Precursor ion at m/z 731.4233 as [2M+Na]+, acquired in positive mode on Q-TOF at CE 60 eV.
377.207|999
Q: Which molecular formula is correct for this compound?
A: C19H26N6O
Q: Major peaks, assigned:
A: 377.207 C19H26N6NaO+
